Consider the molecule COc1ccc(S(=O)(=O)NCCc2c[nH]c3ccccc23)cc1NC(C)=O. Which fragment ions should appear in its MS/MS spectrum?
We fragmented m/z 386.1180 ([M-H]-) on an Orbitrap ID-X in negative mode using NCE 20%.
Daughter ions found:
201.032 25 C7H9N2O3S-
211.017 21 C8H7N2O3S-
243.043 100
344.105 69 C17H18N3O3S-
354.089 8 C18H16N3O3S-
386.116 43 C19H20N3O4S-
